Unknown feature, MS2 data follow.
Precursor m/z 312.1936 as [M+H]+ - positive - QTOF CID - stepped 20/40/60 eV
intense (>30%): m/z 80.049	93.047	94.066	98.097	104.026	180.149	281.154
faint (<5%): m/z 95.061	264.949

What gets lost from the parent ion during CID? CH5N (methylamine) to 281.154. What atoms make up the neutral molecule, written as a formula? C16H21N7. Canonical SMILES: CN1CCCC(CNc2cnc(C#N)cn2)C1c1ccnn1C.
